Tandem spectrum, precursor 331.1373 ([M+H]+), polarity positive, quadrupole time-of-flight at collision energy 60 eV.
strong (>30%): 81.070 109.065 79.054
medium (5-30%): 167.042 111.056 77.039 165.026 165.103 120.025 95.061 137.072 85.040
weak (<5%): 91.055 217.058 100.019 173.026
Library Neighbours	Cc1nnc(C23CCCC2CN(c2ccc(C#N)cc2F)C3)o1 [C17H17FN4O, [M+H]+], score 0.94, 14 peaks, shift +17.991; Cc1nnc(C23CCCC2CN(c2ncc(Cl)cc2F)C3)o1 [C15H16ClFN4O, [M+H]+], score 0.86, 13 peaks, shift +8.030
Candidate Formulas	C17H16F2N4O (+2.4 ppm), C17H19FN4S (-4.3 ppm), C15H22O8 (-4.4 ppm), C20H15FN4 (+5.9 ppm); 58 CHNOPSFCl formulas within 10 ppm
Formula	C17H16F2N4O
Diagnostic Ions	77.039 = phenyl
Smiles	Cc1nnc(C23CCCC2CN(c2c(F)cc(C#N)cc2F)C3)o1
